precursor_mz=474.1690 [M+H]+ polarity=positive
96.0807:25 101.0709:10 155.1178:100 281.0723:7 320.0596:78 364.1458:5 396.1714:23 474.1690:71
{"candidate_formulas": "C18H30F3N3O4S2 (-2.7 ppm), C23H25ClFN5O3 (-2.7 ppm), C19H34F2NO4PS2 (-3.7 ppm), C17H28F4N5O2PS (-4.3 ppm), C16H31ClF3NO9 (-4.7 ppm); 139 CHNOPSFCl formulas within 5 ppm", "formula": "C23H25ClFN5O3", "fragments": "320.0596 C15H12ClFN3O2+; 155.1178 C8H15N2O+; 96.0807 C6H10N+", "smiles": "CNC(=O)CN1CCC(Oc2cc3c(Nc4cccc(Cl)c4F)ncnc3cc2OC)CC1", "name": "Sapitinib", "instrument": "Orbitrap ID-X", "collision_energy": "20% (normalized)"}
